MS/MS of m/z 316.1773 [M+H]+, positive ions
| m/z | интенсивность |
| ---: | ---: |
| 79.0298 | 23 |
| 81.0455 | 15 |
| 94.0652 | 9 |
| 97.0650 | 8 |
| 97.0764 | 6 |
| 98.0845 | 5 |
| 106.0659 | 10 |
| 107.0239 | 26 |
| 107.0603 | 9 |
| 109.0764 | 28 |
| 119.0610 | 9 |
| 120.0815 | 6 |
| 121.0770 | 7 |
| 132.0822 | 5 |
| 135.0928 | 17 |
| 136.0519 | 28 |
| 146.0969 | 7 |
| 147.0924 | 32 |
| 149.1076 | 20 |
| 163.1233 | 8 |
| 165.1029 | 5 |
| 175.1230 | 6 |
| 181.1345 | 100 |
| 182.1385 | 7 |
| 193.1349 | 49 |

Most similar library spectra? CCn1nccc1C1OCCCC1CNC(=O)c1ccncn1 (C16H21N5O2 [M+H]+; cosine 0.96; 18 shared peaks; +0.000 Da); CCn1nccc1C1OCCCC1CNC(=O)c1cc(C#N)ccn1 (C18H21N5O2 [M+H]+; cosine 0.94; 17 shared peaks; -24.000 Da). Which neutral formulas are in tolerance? C16H21N5O2 (+1.6 ppm), C12H26FNO7 (+2.2 ppm), C15H25NO6 (+5.8 ppm), C9H26FN7S2 (+8.0 ppm), C10H26ClN5O4 (+8.5 ppm); 24 CHNOPSFCl formulas within 10 ppm. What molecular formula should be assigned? C16H21N5O2. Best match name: (2S,4S)-4-methoxy-1-methyl-N-{[3-(1H-1,2,4-triazol-1-yl)phenyl]methyl}pyrrolidine-2-carboxamide. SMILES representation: COC1CC(C(=O)NCc2cccc(-n3cncn3)c2)N(C)C1. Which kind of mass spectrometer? Bruker timsTOF Pro 2. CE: 40 eV. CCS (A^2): 173.8.
